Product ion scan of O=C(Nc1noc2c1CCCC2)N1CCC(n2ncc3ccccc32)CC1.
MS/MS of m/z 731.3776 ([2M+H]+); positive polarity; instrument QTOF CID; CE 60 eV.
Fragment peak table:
MAJOR	165.065 [C8H9N2O2+]; 202.134 [C12H16N3+]
MODERATE	84.082 [C5H10N+]; 135.047
CCS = 258.5
